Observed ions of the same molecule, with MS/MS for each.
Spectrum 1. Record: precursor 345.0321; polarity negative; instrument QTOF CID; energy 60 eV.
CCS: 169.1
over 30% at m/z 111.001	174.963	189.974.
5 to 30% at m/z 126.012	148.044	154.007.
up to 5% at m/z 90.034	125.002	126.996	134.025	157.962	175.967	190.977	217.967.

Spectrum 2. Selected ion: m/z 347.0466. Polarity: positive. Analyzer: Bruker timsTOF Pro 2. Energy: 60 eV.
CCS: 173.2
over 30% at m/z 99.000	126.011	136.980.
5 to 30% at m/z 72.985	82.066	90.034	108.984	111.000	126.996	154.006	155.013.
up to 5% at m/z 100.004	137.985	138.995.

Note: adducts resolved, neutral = 346.0394 from 345.0321 as [M-H]-, 346.0393 from 347.0466 as [M+H]+.
Top-ranked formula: C13H15ClN2O5S
Write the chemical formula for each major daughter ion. from the [M+H]+ precursor, 154.006 C7H5ClNO+; 136.980 C7H2ClO+; 126.011 C6H5ClN+; 108.984 C6H2Cl+; 82.066 C5H8N+
Can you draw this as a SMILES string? NC(=O)c1cc(Cl)cc(S(=O)(=O)N2CCC(C(=O)O)CC2)c1
